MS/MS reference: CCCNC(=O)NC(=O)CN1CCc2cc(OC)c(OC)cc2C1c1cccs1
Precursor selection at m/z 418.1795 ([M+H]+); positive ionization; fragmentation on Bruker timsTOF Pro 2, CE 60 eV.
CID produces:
97.0114 100 C5H5S+
99.0071 6
148.0763 6 C9H10NO+
161.0601 18 C10H9O2+
174.0918 7 C11H12NO+
175.0753 7 C11H11O2+
176.0717 29 C10H10NO2+
176.0838 36
190.0871 14 C11H12NO2+
191.0937 8 C11H13NO2+
213.0374 8 C13H9OS+
228.0598 7
